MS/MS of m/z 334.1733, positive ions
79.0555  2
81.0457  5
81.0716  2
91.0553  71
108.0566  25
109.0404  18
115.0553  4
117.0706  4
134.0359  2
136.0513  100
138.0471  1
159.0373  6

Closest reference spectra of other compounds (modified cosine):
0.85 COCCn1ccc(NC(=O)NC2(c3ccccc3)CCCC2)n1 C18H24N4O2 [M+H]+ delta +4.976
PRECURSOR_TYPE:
[M+H]+
Monoisotopic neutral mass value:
333.1653
Molecular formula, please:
C18H21F2N3O
Which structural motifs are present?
amide; benzene ring; pyrazole
Tentative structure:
Cn1ncc(C(=O)NC2CCCC2Cc2ccccc2)c1C(F)F
Instrument:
Bruker timsTOF Pro 2
Which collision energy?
60 eV
Collision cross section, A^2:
172.1
